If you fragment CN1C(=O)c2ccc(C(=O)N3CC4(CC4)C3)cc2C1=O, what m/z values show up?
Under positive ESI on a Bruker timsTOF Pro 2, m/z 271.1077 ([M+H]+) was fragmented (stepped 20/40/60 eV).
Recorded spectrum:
# m/e|Relative
67.054|22
74.015|75
75.023|338
103.018|737
160.039|150
188.035|999
205.061|36
271.107|68
CCS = 166.8
